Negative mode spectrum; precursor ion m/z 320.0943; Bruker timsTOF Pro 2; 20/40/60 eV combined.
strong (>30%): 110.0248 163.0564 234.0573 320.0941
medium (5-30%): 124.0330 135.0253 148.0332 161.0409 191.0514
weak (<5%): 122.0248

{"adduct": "[M-H]-", "formula": "C16H16FNO5", "groups": "carboxylic acid; amide; benzene ring; furan; aryl fluoride", "smiles": "c1cc(OCc2ccc(C(=O)NC(C)CC(=O)O)o2)ccc1F", "name": "3-({5-[(4-fluorophenoxy)methyl]furan-2-yl}formamido)butanoic acid"}
